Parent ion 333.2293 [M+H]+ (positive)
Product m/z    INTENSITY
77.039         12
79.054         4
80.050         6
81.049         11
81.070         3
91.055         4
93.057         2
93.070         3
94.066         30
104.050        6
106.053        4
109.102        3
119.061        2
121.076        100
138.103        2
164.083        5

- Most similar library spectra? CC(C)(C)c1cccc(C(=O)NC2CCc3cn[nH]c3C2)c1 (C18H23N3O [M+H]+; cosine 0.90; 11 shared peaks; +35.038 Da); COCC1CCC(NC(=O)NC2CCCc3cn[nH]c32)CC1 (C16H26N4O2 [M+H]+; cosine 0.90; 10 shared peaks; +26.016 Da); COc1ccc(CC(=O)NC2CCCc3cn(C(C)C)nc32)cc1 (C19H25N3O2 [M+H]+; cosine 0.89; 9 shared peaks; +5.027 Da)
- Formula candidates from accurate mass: C18H28N4O2 (+2.4 ppm), C16H33N2O3P (-2.6 ppm), C13H28F4N4O (+6.3 ppm), C17H32O6 (+6.4 ppm), C23H28N2 (-9.7 ppm); 15 CHNOPSFCl formulas within 10 ppm
- Chemical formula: C18H28N4O2
- Determine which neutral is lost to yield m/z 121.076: C11H20N2O2
- Top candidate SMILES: O=C(NC1CCC2(CCOCC2)CC1)NC1CCc2[nH]ncc2C1
- Instrument: Bruker timsTOF Pro 2
- Collision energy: 60 eV
- CCS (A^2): 193.8
